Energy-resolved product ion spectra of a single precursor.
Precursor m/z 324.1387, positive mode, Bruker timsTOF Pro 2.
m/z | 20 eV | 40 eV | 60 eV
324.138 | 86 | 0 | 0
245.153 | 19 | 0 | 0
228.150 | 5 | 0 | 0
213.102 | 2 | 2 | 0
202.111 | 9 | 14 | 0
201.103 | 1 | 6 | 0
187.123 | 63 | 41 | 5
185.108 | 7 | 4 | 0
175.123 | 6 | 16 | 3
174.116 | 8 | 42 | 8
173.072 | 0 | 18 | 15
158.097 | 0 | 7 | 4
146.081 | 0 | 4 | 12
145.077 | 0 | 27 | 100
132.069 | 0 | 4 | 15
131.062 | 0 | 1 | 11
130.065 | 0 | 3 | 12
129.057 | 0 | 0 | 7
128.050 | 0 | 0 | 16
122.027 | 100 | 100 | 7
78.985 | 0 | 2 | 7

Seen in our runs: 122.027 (C3H8NO2S+) tops the low-energy scan, 145.077 (C9H9N2+) tops the high-energy scan.
Q: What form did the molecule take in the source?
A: [M+H]+
Q: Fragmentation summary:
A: 245.153 C14H19N3O+, 202.111 C12H14N2O+, 187.123 C12H15N2+, 174.116 C11H14N2+, 173.072 C10H9N2O+, 145.077 C9H9N2+, 132.069 C8H8N2+, 130.065 C9H8N+
Q: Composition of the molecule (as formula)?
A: C15H21N3O3S
Q: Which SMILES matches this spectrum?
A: CCCn1ccc2ccc(NC(=O)CN(C)S(C)(=O)=O)cc21
